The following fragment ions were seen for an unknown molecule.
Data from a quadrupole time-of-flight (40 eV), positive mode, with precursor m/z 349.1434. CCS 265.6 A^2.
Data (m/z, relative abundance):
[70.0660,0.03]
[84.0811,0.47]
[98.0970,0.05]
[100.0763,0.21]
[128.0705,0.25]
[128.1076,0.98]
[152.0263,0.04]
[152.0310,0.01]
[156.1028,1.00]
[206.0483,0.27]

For [M+H]+ the neutral molecule weighs 349.1434 - 1.0073 = 348.1361.
Formula: C17H21ClN4O2, +2.4 ppm, RDBE 9 (one of 81 candidates at 10 ppm).
Candidate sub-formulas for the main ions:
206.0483 C10H9ClN3+, loss of C7H13NO2
156.1028 C8H14NO2+, loss of C9H8ClN3
128.1076 C7H14NO+, loss of C10H8ClN3O
128.0705 C6H10NO2+, loss of C11H12ClN3
100.0763 C5H10NO+, loss of C12H12ClN3O
98.0970 C6H12N+, loss of C11H10ClN3O2
84.0811 C5H10N+, loss of C12H12ClN3O2
Fragmentation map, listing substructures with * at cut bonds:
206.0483 *Cc1nnc(-c2ccc(Cl)cc2)n1C
156.1028 *CN1CCCC1C(=O)OCC
100.0763 *C(=O)C1CCCN1*
84.0811 *CN1CCCC1*
Final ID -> C1CC(C(=O)OCC)N(Cc2nnc(-c3ccc(Cl)cc3)n2C)C1 | C17H21ClN4O2
